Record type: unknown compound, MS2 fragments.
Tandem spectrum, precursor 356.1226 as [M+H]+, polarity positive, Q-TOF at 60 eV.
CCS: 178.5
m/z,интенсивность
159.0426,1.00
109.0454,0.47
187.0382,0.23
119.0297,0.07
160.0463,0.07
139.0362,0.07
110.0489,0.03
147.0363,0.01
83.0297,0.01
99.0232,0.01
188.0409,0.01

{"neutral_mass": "355.1144", "precursor_ion": "C16H17F3N3O3+", "formula": "C16H16F3N3O3", "rdbe": "9", "smiles": "Cc1cc(C(F)(F)F)ccc1C(=O)NC1COCC1Oc1cn[nH]c1"}
